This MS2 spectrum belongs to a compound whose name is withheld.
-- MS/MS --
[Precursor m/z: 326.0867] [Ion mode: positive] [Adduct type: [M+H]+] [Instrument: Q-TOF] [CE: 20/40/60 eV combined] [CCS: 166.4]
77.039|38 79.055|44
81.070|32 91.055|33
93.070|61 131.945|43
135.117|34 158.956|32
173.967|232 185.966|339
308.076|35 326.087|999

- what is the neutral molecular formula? C14H20BrN3O
- Functional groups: alcohol; pyrrolidine; pyrimidine; aryl bromide
- SMILES: C1CC(C2CCCCC2O)N(c2ncncc2Br)C1
